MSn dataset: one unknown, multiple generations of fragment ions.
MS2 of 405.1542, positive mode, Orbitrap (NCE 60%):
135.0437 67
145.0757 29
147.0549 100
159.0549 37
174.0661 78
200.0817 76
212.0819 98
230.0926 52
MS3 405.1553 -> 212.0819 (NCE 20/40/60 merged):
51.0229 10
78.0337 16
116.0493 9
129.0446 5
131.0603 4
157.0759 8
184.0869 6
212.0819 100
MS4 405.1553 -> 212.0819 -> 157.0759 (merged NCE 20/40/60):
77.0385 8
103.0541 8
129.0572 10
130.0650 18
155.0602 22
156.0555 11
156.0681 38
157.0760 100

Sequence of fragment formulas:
C22H21N4O4+ -(C10H11NO3)-> C12H10N3O+ -(C2HNO)-> C10H9N2+
- Which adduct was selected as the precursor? [M+H]+
- Predicted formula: C22H20N4O4
- Proposed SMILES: O=C(CC1COc2ccccc2O1)N1CC(n2nc(-c3ccncc3)ccc2=O)C1
